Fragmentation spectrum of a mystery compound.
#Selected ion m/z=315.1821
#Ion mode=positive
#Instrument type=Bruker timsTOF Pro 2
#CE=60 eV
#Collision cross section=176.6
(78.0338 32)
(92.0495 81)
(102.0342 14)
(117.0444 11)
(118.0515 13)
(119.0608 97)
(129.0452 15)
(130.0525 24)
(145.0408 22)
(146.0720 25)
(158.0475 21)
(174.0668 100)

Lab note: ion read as [M+H]+, so M = 315.1821 - 1.0073 = 314.1748 Da.
28 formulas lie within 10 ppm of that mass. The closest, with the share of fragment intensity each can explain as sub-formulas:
C17H22N4O2 +1.7 ppm, 97%
C15H27N2O3P -3.5 ppm, 77%
C15H21F3N4 +9.5 ppm, 84%
The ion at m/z 145.0408 discriminates the candidates: C17H22N4O2 gives C8H5N2O+, while C15H21F3N4 offers no subformula.
On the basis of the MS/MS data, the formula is C17H22N4O2 (+1.7 ppm; 9 rings and double bonds).
Which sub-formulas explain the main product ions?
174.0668 C9H8N3O+, loss of C8H15NO
158.0475 C9H6N2O+, loss of C8H17N2O
146.0720 C8H8N3+, loss of C9H15NO2
145.0408 C8H5N2O+, loss of C9H18N2O
130.0525 C8H6N2+, loss of C9H17N2O2
129.0452 C8H5N2+, loss of C9H18N2O2
119.0608 C7H7N2+, loss of C10H16N2O2
92.0495 C6H6N+, loss of C11H17N3O2
78.0338 C5H4N+, loss of C12H19N3O2
Candidate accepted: NCc1ccc2nc(C(=O)N3CCC(C4(O)CC4)CC3)cn2c1, C17H22N4O2.
